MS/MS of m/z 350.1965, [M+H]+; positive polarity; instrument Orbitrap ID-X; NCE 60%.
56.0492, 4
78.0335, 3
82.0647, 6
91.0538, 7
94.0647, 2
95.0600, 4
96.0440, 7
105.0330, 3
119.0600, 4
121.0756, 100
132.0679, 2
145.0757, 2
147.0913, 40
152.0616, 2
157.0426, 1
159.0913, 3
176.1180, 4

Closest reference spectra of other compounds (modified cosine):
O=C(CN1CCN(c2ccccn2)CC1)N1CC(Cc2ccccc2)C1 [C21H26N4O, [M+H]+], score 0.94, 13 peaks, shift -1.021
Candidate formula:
C20H23N5O
Which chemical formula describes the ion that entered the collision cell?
C20H24N5O+
Any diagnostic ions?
91.0538 = benzyl/tropylium
Which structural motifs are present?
amide; tertiary amine; benzene ring; pyridine; piperazine
Identify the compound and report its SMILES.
c1cccc(C2CC=NN2C(=O)CN2CCN(c3ccccn3)CC2)c1
